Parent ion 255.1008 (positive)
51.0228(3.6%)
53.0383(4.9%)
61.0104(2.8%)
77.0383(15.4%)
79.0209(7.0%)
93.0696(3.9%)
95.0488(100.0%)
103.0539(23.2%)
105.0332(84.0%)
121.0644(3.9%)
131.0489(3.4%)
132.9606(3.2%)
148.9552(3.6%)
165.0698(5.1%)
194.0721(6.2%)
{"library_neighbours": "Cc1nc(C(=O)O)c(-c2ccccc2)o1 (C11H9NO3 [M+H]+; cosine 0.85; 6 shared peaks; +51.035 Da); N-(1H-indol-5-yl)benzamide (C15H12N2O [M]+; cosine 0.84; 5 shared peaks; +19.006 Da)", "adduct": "[M+H]+", "candidate_formulas": "C11H23ClS2 (+2.2 ppm), C16H14O3 (-3.0 ppm), C9H11FN6O2 (+3.0 ppm), C7H16FN4O3P (-3.5 ppm); 12 CHNOPSFCl formulas within 5 ppm", "formula": "C16H14O3", "diagnostic_ions": "105.0332 = benzoyl, 77.0383 = phenyl", "smiles": "CC(C(=O)O)c1cccc(C(=O)c2ccccc2)c1", "instrument": "Orbitrap ID-X", "collision_energy": "NCE 60"}
